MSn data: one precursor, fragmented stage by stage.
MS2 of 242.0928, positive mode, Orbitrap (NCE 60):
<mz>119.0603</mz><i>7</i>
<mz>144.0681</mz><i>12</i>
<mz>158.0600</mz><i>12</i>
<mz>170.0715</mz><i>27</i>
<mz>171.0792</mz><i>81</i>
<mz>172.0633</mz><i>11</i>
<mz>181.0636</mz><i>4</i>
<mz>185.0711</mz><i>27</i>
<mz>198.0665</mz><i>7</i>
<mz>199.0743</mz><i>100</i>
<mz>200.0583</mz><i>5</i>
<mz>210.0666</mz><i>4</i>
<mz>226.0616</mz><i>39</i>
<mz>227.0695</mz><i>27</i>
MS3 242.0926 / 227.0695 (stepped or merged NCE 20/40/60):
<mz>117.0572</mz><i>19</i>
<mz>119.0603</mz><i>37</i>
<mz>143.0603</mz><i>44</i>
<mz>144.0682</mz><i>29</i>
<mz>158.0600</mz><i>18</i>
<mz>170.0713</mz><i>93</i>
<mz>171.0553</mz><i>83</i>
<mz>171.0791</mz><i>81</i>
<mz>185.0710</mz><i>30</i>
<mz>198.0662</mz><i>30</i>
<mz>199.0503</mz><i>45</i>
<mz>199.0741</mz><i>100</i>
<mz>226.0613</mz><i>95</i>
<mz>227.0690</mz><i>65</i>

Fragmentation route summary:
C13H12N3O2+, minus CH3 gives C12H9N3O2+
1. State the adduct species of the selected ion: [M+H]+
2. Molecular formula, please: C13H11N3O2
3. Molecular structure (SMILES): COc1ccc2c(c1)C(=Cc1cnc[nH]1)C(=O)N2
